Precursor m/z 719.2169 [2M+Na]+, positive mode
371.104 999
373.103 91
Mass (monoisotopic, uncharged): 348.1144. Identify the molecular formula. C17H20N2O4S. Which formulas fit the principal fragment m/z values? 371.104 C17H20N2NaO4S+. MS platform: Bruker timsTOF Pro 2. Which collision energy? 20/40/60 eV combined. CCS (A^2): 259.0.
